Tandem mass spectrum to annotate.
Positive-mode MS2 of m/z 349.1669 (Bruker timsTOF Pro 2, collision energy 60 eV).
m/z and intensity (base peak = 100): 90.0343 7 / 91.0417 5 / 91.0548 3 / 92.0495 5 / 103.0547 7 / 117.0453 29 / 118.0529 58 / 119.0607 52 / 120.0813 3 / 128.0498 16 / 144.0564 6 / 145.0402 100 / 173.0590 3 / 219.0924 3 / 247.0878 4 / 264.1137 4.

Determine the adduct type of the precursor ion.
[M+H]+
Monoisotopic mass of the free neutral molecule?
348.1586
State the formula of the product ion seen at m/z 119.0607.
C7H7N2+
Name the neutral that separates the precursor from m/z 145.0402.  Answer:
C12H16N2O
Which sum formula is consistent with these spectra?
C20H20N4O2
Sum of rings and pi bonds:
13
Elucidated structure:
O=C(NC(Cc1ccccc1)C(=O)NC1CC1)c1c[nH]c2ncccc12
Compound:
N-cyclopropyl-3-phenyl-2-({1H-pyrrolo[2,3-b]pyridin-3-yl}formamido)propanamide
